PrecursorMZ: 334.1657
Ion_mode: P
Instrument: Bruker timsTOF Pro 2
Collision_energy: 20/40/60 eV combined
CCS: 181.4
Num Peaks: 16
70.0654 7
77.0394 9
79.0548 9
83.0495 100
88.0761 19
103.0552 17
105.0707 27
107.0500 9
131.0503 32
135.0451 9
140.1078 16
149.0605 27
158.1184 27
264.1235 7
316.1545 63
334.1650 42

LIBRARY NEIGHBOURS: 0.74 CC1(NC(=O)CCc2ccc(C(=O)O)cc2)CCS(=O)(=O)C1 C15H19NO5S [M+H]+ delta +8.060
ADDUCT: [M+H]+
FORMULA: C18H23NO5
FRAGMENTS: 316.1545 C18H22NO4+; 131.0503 C9H7O+; 83.0495 C5H7O+
NEUTRAL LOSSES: H2O (water) to 316.1545
SMILES: CC1CN(C(=O)CCc2ccc(C(=O)O)cc2)CC2(CCOC2)O1
NAME: 4-(3-{7-methyl-2,6-dioxa-9-azaspiro[4.5]decan-9-yl}-3-oxopropyl)benzoic acid
